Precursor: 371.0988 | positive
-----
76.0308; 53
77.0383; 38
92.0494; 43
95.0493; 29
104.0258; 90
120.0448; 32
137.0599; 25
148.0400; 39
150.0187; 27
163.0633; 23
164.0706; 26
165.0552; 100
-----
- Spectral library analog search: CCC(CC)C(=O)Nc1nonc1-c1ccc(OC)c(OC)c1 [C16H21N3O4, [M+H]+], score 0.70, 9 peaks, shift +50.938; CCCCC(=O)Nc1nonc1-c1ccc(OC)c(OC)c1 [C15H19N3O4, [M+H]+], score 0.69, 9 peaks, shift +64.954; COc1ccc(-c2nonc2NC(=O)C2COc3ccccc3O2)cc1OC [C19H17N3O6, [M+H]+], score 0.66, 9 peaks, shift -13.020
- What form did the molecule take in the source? [M+H]+
- So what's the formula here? C17H14N4O6
- Resolved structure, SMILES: COc1ccc(-c2nonc2NC(=O)c2cccc([N+](=O)[O-])c2)cc1OC
- MS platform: Bruker timsTOF Pro 2
- CE: 60 eV
- CCS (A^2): 185.3
